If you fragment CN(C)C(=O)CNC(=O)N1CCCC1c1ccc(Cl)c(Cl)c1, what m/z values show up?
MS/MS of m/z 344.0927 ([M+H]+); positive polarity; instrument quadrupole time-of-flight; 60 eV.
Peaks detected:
tall | 129.070 [C10H9+], 164.039 [C10H9Cl+]
medium | 127.055 [C10H7+], 128.062 [C10H8+], 158.977 [C7H5Cl2+], 163.032 [C10H8Cl+], 199.008 [C10H9Cl2+]
short | 72.045 [C3H6NO+], 170.978 [C8H5Cl2+]
CCS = 178.1
